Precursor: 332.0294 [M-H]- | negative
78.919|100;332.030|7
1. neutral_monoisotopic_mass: 333.0364
2. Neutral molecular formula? C16H16BrNO2
3. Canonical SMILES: Cc1cccc(C(=O)NC(CO)c2ccccc2)c1Br
4. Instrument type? Bruker timsTOF Pro 2
5. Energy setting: 20/40/60 eV combined
6. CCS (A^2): 170.8
